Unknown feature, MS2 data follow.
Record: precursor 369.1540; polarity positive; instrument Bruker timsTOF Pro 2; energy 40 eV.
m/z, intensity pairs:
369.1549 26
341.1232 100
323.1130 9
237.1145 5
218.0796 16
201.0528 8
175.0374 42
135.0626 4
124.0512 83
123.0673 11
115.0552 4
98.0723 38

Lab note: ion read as [M+H]+, so M = 369.1540 - 1.0073 = 368.1467 Da.
Mass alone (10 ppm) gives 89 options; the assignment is C17H19F3N4O2, error +1.9 ppm, RDBE 9.
Given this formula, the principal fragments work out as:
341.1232 C15H16F3N4O2+, loss of ethylene (C2H4)
323.1130 C15H14F3N4O+, loss of C2H6O
218.0796 C10H11F3NO+, loss of C7H9N3O
201.0528 C10H8F3O+, loss of C7H12N4O
175.0374 C8H6F3O+, loss of C9H14N4O
98.0723 C4H8N3+, loss of C13H12F3NO2
Candidate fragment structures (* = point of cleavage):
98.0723 *c1cnn(C)c1N
Correct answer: Cn1ncc(C(=O)NCC2(c3cccc(OC(F)(F)F)c3)CCC2)c1N with formula C17H19F3N4O2
